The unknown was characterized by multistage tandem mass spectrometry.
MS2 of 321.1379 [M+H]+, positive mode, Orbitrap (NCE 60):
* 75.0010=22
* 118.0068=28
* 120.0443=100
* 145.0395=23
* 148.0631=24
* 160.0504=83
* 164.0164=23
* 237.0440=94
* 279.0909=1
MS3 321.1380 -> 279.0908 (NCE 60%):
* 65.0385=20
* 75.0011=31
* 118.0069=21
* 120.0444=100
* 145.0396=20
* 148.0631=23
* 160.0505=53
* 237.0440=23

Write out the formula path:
C15H21N4O2S+ -(C3H6)-> C12H15N4O2S+
Which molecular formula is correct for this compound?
C15H20N4O2S
Which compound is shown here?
5-(2-isopropoxyanilino)-6-(propylsulfanyl)-1,2,4-triazin-3(2H)-one
SMILES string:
c1cccc(Nc2nc(=O)[nH]nc2SCCC)c1OC(C)C
